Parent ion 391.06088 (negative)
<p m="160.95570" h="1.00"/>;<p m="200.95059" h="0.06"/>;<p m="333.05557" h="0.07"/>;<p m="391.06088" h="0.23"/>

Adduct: [M-H]-
Formula: C19H18Cl2N2O3
Fragments: 333.05557 C17H15Cl2N2O-; 200.95059 C8H3Cl2O2-; 160.95570 C6H3Cl2O-
Smiles: O=C(COc1ccc(Cl)cc1Cl)Nc1cccc(N2CCCCC2=O)c1
Instrument: Orbitrap ID-X
Collision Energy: 20% (normalized)
